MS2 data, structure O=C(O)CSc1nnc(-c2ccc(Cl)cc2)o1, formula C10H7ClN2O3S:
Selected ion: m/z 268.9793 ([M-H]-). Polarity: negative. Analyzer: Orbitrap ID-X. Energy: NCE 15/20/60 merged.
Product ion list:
41.998[100]
57.975[14]
179.001[69]
194.996[97]
210.973[18]
224.988[11]
